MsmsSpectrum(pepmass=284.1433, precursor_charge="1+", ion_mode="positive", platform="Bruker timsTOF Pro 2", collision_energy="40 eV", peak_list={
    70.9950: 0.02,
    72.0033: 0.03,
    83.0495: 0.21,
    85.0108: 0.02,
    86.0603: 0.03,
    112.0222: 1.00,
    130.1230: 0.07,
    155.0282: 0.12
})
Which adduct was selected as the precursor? [M+H]+
State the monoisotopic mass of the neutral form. 283.1354
Neutral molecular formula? C13H21N3O2S
Putative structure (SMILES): CCN(CC1CCOC1)C(=O)NCc1nc(C)cs1
